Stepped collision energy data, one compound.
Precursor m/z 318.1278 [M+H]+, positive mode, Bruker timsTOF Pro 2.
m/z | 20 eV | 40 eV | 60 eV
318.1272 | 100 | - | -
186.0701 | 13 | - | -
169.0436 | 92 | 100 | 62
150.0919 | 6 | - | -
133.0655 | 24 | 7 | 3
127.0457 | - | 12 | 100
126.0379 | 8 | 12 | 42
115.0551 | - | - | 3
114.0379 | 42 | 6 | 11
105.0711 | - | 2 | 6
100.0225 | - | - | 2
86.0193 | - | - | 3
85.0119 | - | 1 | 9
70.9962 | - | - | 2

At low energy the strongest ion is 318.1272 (C16H20N3O2S+), but at high energy 127.0457 (C6H9NS+) outgrows it.
formula	C16H19N3O2S
smiles	Cc1nc(C)c(CNC(=O)NC2c3ccccc3CC2O)s1
name	3-[(2,4-dimethyl-1,3-thiazol-5-yl)methyl]-1-[(1S,2R)-2-hydroxy-2,3-dihydro-1H-inden-1-yl]urea
